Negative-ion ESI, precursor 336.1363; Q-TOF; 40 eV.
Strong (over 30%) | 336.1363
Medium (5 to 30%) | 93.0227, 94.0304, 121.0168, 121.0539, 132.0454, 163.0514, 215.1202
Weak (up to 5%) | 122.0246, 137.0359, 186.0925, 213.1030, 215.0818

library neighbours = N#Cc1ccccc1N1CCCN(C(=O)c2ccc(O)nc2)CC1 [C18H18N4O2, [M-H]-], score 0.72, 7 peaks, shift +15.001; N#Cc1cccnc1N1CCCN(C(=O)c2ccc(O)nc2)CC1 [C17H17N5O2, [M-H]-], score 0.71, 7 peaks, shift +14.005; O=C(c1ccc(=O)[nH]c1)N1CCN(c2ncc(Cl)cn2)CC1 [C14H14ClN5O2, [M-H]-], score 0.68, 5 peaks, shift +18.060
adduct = [M-H]-
candidate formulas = C10H21FN7O3P (+2.4 ppm), C19H19N3O3 (+2.8 ppm), C16H20F5NO (-8.7 ppm), C12H24N3O6P (+9.8 ppm); 48 CHNOPSFCl formulas within 10 ppm
formula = C19H19N3O3
precursor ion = C19H18N3O3-
fragments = 215.1202 C13H15N2O-, 215.0818 C12H11N2O2-, 163.0514 C8H7N2O2-, 132.0454 C8H6NO-, 121.0168 C6H3NO2-, 94.0304 C5H4NO-, 93.0227 C5H3NO-
smiles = c1cc(C)c2oc(C3CCN(C(=O)c4ccc(O)cn4)CC3)nc2c1
